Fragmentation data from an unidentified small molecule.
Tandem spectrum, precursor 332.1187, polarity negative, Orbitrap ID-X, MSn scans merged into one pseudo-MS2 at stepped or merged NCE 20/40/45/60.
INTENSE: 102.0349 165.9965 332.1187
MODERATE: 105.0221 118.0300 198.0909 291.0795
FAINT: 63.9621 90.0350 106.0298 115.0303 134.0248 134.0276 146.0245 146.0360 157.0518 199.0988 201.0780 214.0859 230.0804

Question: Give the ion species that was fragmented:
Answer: [M-H]-
Question: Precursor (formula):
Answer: C15H18N5O2S-
Question: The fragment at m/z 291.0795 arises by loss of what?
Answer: C3H5
Question: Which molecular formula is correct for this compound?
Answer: C15H19N5O2S
Question: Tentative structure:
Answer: C=CCNc1n[nH]c(-c2cccc(S(=O)(=O)N3CCCC3)c2)n1
